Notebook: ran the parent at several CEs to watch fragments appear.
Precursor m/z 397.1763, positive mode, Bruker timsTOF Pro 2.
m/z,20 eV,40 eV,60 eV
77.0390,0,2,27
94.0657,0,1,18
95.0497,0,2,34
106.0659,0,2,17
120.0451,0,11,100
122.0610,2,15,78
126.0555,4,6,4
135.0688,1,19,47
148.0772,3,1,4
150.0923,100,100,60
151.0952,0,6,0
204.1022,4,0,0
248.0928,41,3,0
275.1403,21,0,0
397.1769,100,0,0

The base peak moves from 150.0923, C9H12NO+, at the lowest energy to 120.0451, C7H6NO+, at the highest.
adduct	[M+H]+
fragments	275.1403 C15H19N2O3+, 248.0928 C13H14NO4+, 150.0923 C9H12NO+, 135.0688 C8H9NO+, 122.0610 C7H8NO+, 120.0451 C7H6NO+, 106.0659 C7H8N+, 95.0497 C6H7O+
formula	C22H24N2O5
smiles	CCOc1ccccc1N1CC(C(=O)N2CCOc3cc(O)ccc3C2)CC1=O
